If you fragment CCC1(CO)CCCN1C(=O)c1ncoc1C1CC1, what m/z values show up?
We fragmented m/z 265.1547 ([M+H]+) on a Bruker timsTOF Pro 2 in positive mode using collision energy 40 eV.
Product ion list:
+ (up to 5%) at m/z 78.0349 [C5H4N+] 81.0340 [C5H5O+] 93.0710 [C7H9+] 94.0294 [C5H4NO+] 112.1131 [C7H14N+].
++ (5 to 30%) at m/z 95.0865 [C7H11+].
+++ (over 30%) at m/z 80.0506 [C5H6N+] 108.0452 [C6H6NO+] 136.0400 [C7H6NO2+].
